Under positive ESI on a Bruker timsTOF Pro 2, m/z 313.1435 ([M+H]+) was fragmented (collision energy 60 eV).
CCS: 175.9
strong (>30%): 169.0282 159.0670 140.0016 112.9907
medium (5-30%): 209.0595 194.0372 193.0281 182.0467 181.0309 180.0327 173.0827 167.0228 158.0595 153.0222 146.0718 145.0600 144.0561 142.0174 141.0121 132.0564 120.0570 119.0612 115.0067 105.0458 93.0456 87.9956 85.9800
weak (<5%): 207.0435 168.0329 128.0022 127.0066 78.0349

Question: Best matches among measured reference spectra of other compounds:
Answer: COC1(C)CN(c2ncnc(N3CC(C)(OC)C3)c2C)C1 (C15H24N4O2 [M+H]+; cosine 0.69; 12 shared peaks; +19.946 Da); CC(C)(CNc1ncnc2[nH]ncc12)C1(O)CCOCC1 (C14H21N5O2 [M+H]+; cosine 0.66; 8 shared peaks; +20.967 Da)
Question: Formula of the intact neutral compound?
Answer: C14H21ClN4O2
Question: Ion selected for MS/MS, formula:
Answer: C14H22ClN4O2+
Question: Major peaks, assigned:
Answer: 159.0670 C8H7N4+; 142.0174 C5H5ClN3+; 140.0016 C5H3ClN3+; 115.0067 C4H4ClN2+; 112.9907 C4H2ClN2+
Question: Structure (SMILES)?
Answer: COC1(C)CN(c2ncc(Cl)c(N3CC(C)(OC)C3)n2)C1
